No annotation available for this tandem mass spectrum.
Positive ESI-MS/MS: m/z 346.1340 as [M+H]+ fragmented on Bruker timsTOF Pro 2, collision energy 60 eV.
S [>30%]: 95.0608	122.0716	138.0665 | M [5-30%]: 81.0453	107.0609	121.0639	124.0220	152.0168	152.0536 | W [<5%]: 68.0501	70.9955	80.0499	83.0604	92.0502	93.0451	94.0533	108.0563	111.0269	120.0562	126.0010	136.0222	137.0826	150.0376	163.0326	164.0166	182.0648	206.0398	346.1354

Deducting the [M+H]+ adduct from the precursor gives 346.1340 - 1.0073 = 345.1267 Da.
Elemental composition C16H19N5O2S (+2.3 ppm, RDBE 10), picked from 67 formulas within 10 ppm.
Fragment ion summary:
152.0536 C8H10NS+, loss of C8H10N4O2
152.0168 C7H6NOS+, loss of C9H14N4O
124.0220 C6H6NS+, loss of C10H14N4O2
95.0608 C5H7N2+, loss of C11H13N3O2S
81.0453 C4H5N2+, loss of C12H15N3O2S
The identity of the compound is Cc1nc(C2CCCOC2)sc1-c1nc(Cc2cncn2C)no1, formula C16H19N5O2S.
